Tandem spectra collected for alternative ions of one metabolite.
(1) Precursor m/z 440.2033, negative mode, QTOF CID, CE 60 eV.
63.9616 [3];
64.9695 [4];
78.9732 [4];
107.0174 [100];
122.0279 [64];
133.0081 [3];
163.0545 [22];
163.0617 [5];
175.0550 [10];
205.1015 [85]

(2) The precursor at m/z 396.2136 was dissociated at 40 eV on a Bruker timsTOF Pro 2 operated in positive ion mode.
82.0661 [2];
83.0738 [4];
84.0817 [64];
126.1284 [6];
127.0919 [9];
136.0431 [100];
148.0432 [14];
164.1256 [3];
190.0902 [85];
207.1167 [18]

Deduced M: 395.2051 from 440.2033 as [M+HCOO]-; 395.2063 from 396.2136 as [M+H]+.
Q: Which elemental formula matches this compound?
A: C17H31F2N3O3S
Q: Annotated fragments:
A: from the [M+H]+ precursor, 190.0902 C8H16NO2S+, 148.0432 C5H10NO2S+, 136.0431 C4H10NO2S+, 127.0919 C8H12F+, 84.0817 C5H10N+
Q: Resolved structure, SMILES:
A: CCCS(=O)(=O)N1CCC(NC(=O)NC(C)C2CCC(F)(F)CC2)CC1
